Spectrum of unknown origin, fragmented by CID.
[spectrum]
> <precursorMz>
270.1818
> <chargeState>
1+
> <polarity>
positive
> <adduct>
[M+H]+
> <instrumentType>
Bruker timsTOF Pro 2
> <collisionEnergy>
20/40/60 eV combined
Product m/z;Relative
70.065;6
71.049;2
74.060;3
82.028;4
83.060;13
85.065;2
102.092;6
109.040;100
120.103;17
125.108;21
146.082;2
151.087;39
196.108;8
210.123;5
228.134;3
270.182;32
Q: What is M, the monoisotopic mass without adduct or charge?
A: 269.1739
Q: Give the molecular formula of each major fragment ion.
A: 196.108 C9H14N3O2+, 151.087 C8H11N2O+, 125.108 C7H13N2+, 120.103 C5H14NO2+, 109.040 C5H5N2O+, 102.092 C5H12NO+, 83.060 C4H7N2+, 70.065 C4H8N+
Q: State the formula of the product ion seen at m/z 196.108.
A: C9H14N3O2+
Q: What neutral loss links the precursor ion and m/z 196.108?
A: C4H10O
Q: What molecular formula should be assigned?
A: C13H23N3O3
Q: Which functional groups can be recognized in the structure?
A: amide, alcohol, methoxy, pyrazole
Q: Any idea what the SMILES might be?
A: COCCC(CO)NC(=O)c1cnn(C(C)C)c1C
